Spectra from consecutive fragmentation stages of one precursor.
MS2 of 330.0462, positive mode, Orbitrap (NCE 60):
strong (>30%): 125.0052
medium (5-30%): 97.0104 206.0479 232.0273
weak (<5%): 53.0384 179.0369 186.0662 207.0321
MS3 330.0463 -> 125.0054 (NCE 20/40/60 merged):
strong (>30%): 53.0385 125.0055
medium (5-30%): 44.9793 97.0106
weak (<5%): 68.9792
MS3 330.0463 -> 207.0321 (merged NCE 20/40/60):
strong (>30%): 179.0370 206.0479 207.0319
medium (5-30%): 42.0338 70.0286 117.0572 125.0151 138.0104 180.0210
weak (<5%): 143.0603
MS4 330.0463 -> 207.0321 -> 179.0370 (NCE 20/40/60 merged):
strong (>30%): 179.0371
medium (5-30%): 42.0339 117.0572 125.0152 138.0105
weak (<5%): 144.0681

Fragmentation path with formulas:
C16H13ClN3OS+ -(C10H8ClN3)-> C6H5OS+
Ion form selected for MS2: [M+H]+. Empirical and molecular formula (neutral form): C16H12ClN3OS. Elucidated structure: Cc1ccsc1C(=O)Nc1cnc(-c2ccc(Cl)cc2)nc1.
